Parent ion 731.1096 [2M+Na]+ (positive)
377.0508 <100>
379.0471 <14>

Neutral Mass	354.0609
Formula	C17H14N4OS2
Instrument	Bruker timsTOF Pro 2
Collision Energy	stepped 20/40/60 eV
Ccs	259.8
